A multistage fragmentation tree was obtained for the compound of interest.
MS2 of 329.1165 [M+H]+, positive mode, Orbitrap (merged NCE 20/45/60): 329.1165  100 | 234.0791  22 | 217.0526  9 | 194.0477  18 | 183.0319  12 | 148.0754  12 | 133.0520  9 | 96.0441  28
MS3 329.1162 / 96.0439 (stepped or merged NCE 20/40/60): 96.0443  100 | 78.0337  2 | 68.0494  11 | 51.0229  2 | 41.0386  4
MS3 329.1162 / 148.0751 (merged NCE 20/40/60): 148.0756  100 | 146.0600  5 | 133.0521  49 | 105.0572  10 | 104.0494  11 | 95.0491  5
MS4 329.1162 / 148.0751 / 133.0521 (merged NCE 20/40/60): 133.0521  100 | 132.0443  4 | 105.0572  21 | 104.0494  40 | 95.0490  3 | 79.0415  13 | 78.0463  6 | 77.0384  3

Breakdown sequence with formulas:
C17H18ClN4O+, minus C12H12ClN3 gives C5H6NO+
C17H18ClN4O+, minus C8H8ClN3 gives C9H10NO+, minus CH3 gives C8H7NO+
formula	C17H17ClN4O
smiles	Cc1nc(N2CC(COc3cccnc3)C2)c(C#N)c(C)c1Cl
